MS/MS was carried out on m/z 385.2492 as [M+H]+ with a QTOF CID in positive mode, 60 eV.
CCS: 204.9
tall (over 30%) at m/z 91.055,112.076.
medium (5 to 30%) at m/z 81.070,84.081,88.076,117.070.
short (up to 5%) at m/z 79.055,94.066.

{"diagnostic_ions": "91.055 = benzyl/tropylium, 84.081 = tetrahydropyridinium (piperidine type)", "formula": "C23H32N2O3", "rdbe": "9", "smiles": "O=C(C1CCN(C(=O)C2CCC(c3ccccc3)CC2)CC1)N1CCOCC1"}
